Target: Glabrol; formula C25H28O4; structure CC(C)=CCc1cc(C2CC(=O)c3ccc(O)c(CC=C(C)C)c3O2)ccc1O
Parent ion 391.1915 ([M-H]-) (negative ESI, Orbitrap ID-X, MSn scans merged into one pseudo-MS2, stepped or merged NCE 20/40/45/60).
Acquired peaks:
41.003 / 24, 132.058 / 692, 157.066 / 35,
159.081 / 74, 187.113 / 1000, 203.071 / 338,
221.082 / 79, 391.191 / 172
